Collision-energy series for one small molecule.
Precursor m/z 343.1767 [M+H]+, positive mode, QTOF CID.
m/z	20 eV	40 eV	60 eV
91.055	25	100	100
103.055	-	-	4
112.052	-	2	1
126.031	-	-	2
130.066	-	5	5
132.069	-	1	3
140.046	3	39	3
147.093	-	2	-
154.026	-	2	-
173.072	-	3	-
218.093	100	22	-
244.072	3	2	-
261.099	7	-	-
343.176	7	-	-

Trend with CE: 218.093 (C11H12N3O2+) dominant early, 91.055 (C7H7+) dominant late.
{"fragments": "218.093 C11H12N3O2+; 91.055 C7H7+", "formula": "C18H22N4O3", "smiles": "Nc1c(C(=O)N(Cc2ccccc2)C2CCCCC2)[nH]c(=O)[nH]c1=O", "name": "5-amino-N-benzyl-N-cyclohexyl-2,6-dioxo-1,2,3,6-tetrahydropyrimidine-4-carboxamide"}
